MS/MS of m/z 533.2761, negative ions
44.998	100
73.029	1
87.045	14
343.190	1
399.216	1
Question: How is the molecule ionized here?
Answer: [M+HCOO]-
Question: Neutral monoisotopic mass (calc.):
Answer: 488.2774
Question: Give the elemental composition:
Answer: C28H40O7
Question: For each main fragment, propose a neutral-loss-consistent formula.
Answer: 87.045 C4H7O2-, 44.998 CHO2-
Question: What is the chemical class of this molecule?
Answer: Lipids and lipid-like molecules > Steroids and steroid derivatives > Pregnane steroids
Question: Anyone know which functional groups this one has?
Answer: ester, ketone, alcohol, steroid-type tetracycle
Question: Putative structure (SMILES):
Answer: C1CC(OC(=O)CCC)(C(=O)COC(=O)CC)C2(C)CC(O)C3C(CCC4=CC(=O)CCC43C)C12
Question: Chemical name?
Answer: Hydrocortisone buteprate
Question: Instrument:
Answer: Orbitrap ID-X
Question: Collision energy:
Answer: NCE 20
